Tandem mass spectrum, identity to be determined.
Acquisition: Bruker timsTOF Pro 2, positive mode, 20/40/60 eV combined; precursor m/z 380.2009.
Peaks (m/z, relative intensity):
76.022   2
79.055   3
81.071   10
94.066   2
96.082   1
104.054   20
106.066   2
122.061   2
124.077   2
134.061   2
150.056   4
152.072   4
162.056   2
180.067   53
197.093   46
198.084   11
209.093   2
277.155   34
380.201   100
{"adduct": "[M+H]+", "neutral_mass": "379.1930", "precursor_ion": "C19H30N3O3S+", "fragments": "277.155 C15H21N2O3+; 198.084 C9H14N2OS+; 197.093 C9H13N2O3+; 180.067 C9H10NO3+; 152.072 C8H10NO2+; 150.056 C8H8NO2+; 104.054 C4H10NS+; 81.071 C6H9+", "formula": "C19H29N3O3S", "rdbe": "7", "groups": "amide, tertiary amine, thioether", "smiles": "O=C(NCC1(N2CCSCC2)CCCC1)c1coc(C2CCOCC2)n1"}
